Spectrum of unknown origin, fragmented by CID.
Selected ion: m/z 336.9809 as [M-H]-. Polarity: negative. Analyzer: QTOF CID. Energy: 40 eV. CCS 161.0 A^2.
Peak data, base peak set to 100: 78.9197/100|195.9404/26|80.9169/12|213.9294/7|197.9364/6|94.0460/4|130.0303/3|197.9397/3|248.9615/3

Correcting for [M-H]-, the parent compound comes out at 336.9809 + 1.0073 = 337.9882 Da.
Elemental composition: C11H10BrF3N2O2, +1.2 ppm, RDBE 6.
The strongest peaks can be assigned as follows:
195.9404 C7H3BrNO-, loss of C4H6F3NO
94.0460 C3H6F2N-, loss of C8H3BrFNO2
78.9197 Br-, loss of C11H9F3N2O2; bromide
Substructures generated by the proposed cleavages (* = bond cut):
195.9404 *C(=O)Nc1cc(Br)ccc1*
94.0460 *N(C)CC(F)F
Record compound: N'-(5-bromo-2-fluorophenyl)-N-(2,2-difluoroethyl)-N-methylethanediamide [C11H10BrF3N2O2] CN(CC(F)F)C(=O)C(=O)Nc1cc(Br)ccc1F
